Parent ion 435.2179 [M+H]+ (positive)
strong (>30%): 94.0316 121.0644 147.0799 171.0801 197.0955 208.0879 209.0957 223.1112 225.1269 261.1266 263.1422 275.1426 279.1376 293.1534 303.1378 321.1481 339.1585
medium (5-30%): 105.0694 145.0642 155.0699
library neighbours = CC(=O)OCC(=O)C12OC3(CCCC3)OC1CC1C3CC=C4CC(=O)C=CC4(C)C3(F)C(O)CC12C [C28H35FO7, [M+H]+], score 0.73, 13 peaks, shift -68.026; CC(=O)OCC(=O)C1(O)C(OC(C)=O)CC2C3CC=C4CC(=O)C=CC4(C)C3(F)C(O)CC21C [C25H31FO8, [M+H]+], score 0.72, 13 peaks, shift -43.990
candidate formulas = C24H31FO6 (+0.4 ppm), C11H32FN10O3PS (+1.2 ppm), C12H34N8O5S2 (+2.9 ppm); 74 CHNOPSFCl formulas within 5 ppm
formula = C24H31FO6
fragments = 321.1481 C21H21O3+; 171.0801 C12H11O+; 121.0644 C8H9O+
class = Steroids and steroid derivatives / Hydroxysteroids
groups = ketone, alcohol, steroid-type tetracycle
smiles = CC12C=CC(=O)C=C1C(F)CC1C2C(O)CC2(C)C1CC1OC(C)(C)OC12C(=O)CO
name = flunisolide
instrument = Orbitrap ID-X
collision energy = stepped or merged NCE 15/20/60
